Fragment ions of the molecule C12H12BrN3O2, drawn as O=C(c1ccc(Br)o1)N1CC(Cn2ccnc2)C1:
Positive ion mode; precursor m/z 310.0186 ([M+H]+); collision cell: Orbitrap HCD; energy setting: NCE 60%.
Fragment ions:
Product m/z,Relative intensity,ion
66.0097,4,
69.0444,7,C3H5N2+
81.0444,5,C4H5N2+
106.0523,3,C6H6N2+
109.0758,7,C6H9N2+
116.9332,12,C3H2Br+
119.0602,2,C7H7N2+
121.0758,4,C7H9N2+
144.9283,3,C4H2BrO+
172.9234,100,C5H2BrO2+
